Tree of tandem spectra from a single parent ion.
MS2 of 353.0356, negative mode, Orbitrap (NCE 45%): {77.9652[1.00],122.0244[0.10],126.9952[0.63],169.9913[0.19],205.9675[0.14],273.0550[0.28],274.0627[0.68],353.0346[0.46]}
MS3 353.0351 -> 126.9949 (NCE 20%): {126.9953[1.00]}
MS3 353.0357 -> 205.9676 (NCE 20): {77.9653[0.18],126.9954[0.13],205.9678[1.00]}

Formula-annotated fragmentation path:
C15H14ClN2O4S- -(C9H10N2O3S)-> C6H4ClO-
C15H14ClN2O4S- -(C9H9NO)-> C6H5ClNO3S-
- Adduct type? [M-H]-
- Provide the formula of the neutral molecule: C15H15ClN2O4S
- Please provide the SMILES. Cc1cccc(C)c1NC(=O)c1cc(S(N)(=O)=O)c(Cl)cc1O
- Which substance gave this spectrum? Xipamide
